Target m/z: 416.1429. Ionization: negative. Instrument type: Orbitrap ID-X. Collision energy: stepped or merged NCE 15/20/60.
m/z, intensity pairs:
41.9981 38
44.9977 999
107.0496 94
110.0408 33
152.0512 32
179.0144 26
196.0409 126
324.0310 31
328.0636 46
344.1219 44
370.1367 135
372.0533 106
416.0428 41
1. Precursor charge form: [M+HCOO]-
2. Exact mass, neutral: 371.1445
3. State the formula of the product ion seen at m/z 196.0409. C12H6NO2-
4. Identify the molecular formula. C20H19F2N3O2
5. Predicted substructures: lactam; urea; benzene ring; aryl fluoride
6. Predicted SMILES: O=C(NC1CCN(c2ccccc2F)C1=O)N1CCc2cc(F)ccc2C1
